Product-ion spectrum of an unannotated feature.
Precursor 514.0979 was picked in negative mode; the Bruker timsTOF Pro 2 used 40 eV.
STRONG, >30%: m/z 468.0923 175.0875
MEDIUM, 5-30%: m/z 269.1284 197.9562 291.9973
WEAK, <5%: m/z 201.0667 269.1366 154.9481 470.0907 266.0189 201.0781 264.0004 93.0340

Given [M+HCOO]-, one obtains M = 514.0979 - 44.9982 = 469.0997 Da.
The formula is C23H24BrN3O3 (-0.9 ppm, RDBE 13).
Sub-formulas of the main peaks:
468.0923 C23H23BrN3O3-, loss of formic acid from the adduct (CH2O2)
291.9973 C13H11BrNO2-, loss of C11H14N2O3
269.1284 C16H17N2O2-, loss of C8H8BrNO3
197.9562 C7H5BrNO-, loss of C17H20N2O4
175.0875 C10H11N2O-, loss of C14H14BrNO4
Our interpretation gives 1-(4-bromobenzoyl)-N-[3-(cyclopropylcarbamoyl)phenyl]piperidine-4-carboxamide (C23H24BrN3O3): O=C(NC1CC1)c1cccc(NC(=O)C2CCN(C(=O)c3ccc(Br)cc3)CC2)c1
